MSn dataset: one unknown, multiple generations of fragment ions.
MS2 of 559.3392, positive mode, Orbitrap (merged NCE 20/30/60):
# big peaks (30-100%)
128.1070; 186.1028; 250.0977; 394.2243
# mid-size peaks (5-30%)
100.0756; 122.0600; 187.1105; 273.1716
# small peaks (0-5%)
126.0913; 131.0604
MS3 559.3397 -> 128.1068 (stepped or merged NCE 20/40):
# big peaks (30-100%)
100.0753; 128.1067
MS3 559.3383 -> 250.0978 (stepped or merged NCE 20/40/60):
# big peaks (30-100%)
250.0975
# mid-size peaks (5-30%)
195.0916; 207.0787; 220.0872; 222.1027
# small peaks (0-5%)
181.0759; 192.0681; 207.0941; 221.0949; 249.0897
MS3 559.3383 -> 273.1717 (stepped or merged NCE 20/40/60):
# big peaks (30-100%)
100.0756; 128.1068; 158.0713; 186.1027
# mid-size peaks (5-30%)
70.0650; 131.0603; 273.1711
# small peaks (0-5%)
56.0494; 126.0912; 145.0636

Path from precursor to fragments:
C32H43N6O3+ -(C25H29N5O2)-> C7H14NO+
C32H43N6O3+ -(C17H31N3O2)-> C15H12N3O+
C32H43N6O3+ -(C17H22N2O2)-> C15H21N4O+
{"adduct": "[M+H]+", "formula": "C32H42N6O3", "smiles": "Cc1ccc(CCCO)c(NCc2ccc3nc(NCCCN4CCOCC4)n(Cc4nc(C)ccc4O)c3c2)c1"}
